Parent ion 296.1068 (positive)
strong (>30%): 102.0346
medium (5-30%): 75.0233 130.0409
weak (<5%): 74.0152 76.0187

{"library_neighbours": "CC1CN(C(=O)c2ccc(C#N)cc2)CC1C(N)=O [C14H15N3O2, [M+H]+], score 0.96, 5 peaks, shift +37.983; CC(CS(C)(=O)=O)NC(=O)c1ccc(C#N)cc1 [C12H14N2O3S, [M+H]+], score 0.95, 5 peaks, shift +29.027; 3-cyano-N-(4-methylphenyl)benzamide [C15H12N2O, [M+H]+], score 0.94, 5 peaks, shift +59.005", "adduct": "[M+H]+", "formula": "C13H17N3O3S", "fragments": "102.0346 C7H4N+, 75.0233 C6H3+, 74.0152 C6H2+", "smiles": "CCNC(=O)CN(CC)S(=O)(=O)c1cccc(C#N)c1", "instrument": "Bruker timsTOF Pro 2", "collision_energy": "60 eV", "ccs": "169.2"}
